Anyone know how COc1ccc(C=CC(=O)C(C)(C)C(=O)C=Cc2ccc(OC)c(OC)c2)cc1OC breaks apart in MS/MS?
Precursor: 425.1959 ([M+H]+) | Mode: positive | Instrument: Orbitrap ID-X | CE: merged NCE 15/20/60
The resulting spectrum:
add_peak(105.070, 2)
add_peak(132.057, 4)
add_peak(133.065, 2)
add_peak(148.052, 11)
add_peak(160.052, 5)
add_peak(163.075, 33)
add_peak(175.076, 7)
add_peak(176.047, 3)
add_peak(191.070, 100)
add_peak(217.086, 2)
add_peak(287.128, 18)
